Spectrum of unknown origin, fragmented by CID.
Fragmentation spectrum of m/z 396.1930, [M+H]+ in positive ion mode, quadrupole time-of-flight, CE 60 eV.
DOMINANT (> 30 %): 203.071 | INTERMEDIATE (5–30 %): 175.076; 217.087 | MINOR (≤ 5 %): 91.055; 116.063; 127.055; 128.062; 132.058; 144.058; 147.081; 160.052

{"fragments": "217.087 C13H13O3+, 203.071 C12H11O3+, 175.076 C11H11O2+", "formula": "C22H25N3O4", "groups": "amide; methoxy; benzene ring; piperidine; pyrazole", "smiles": "COc1ccc2c(C)c(CCC(=O)N3CCCCC3c3cn[nH]c3)c(=O)oc2c1"}
